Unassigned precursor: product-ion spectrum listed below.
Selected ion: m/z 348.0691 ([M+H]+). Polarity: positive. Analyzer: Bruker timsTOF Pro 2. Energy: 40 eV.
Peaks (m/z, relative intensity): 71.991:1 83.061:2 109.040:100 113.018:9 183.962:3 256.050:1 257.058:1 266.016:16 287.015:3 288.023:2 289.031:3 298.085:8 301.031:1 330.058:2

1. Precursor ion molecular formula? C15H15ClN5OS+
2. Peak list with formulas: 266.016 C11H9ClN3OS+; 109.040 C5H5N2O+
3. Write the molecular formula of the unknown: C15H14ClN5OS
4. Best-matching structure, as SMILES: n1ccn(C)c1Sc1ccc(Cl)cc1NC(=O)c1ccnn1C
5. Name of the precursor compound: N-{5-chloro-2-[(1-methyl-1H-imidazol-2-yl)sulfanyl]phenyl}-1-methyl-1H-pyrazole-5-carboxamide
